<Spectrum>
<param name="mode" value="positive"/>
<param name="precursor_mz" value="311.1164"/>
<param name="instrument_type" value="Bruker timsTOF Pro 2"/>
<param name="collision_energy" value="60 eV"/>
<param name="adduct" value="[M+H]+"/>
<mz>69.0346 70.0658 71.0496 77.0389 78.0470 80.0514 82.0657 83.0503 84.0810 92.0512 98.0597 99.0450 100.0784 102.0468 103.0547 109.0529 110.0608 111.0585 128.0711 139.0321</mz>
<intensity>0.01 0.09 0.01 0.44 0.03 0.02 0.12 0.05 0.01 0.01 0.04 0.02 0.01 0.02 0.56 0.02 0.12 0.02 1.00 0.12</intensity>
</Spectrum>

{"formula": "C15H19ClN2O3", "groups": "carboxylic acid, amide, tertiary amine, benzene ring, pyrrolidine, aryl chloride", "smiles": "CC(NC(=O)CN1CCC(C(=O)O)C1)c1ccccc1Cl", "name": "1-({[1-(2-chlorophenyl)ethyl]carbamoyl}methyl)pyrrolidine-3-carboxylic acid"}
